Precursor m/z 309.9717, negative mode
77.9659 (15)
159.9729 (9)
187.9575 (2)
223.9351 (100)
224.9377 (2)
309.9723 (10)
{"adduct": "[M-H]-", "formula": "C10H11Cl2NO4S", "fragments": "223.9351 C6H4Cl2NO2S-; 77.9659 NO2S-", "name": "(3R)-3-(2,3-dichlorobenzenesulfonamido)butanoic acid", "smiles": "c1(Cl)c(Cl)cccc1S(=O)(=O)NC(C)CC(=O)O", "instrument": "Bruker timsTOF Pro 2", "collision_energy": "20/40/60 eV combined", "ccs": "159.1"}
